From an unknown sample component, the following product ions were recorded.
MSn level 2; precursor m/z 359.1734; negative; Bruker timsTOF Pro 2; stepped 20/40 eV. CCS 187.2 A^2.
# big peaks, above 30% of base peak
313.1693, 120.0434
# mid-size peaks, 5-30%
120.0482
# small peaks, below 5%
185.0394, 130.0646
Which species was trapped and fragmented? [M+HCOO]-
Deduce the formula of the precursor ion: C18H23N4O4-
From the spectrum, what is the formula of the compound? C17H22N4O2
RDB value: 9
Contained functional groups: amide; benzene ring
Structure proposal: CCOC(Cn1cc(CNC(=O)c2ccccc2)nn1)C1CC1
